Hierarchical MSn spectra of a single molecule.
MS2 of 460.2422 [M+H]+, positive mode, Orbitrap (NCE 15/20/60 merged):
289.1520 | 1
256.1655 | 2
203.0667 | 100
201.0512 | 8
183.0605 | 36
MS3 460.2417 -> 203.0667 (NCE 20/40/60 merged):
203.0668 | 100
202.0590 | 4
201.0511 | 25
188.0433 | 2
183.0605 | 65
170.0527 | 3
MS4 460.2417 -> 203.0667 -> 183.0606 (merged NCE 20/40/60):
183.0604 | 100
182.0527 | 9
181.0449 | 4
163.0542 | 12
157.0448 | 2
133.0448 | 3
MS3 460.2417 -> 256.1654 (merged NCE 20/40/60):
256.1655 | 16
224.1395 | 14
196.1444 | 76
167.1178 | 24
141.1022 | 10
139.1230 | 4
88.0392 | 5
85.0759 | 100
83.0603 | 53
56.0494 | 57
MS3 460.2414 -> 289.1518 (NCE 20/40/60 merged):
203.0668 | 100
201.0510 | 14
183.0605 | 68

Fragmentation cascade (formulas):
C25H32F2N3O3+ -(C12H23N3O3)-> C13H9F2+ -(FH)-> C13H8F+
C25H32F2N3O3+ -(C13H10F2)-> C12H22N3O3+
C25H32F2N3O3+ -(C8H13NO3)-> C17H19F2N2+
Anyone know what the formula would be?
C25H31F2N3O3
Give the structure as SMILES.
Fc1ccc(C(c2ccc(F)cc2)N2CCN(C(=O)NC(C(=O)OC)C(C)CC)CC2)cc1
Assigned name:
C25H31F2N3O3
